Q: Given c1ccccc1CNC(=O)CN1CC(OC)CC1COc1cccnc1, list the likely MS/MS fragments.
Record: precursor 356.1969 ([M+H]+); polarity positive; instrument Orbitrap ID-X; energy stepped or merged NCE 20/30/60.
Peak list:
  67.054 0.12 C5H7+
  81.045 0.07 C4H5N2+
  86.060 0.12 C4H8NO+
  91.054 0.35 C7H7+
  94.065 0.19 C6H8N+
  97.065 0.11 C6H9O+
  126.091 0.09 C7H12NO+
  133.076 0.08 C8H9N2+
  142.086 0.06 C7H12NO2+
  224.103 0.16
  229.134 0.16 C14H17N2O+
  261.160 1.00 C15H21N2O2+
